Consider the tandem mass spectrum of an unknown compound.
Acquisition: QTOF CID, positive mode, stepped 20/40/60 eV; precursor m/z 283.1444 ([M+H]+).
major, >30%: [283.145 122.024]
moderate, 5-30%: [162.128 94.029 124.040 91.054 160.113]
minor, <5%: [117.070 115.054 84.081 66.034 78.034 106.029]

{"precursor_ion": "C17H19N2O2+", "formula": "C17H18N2O2", "groups": "amide; phenol; benzene ring; pyridine; piperidine", "smiles": "O=C(c1ccc(O)nc1)N1CCC(c2ccccc2)CC1"}
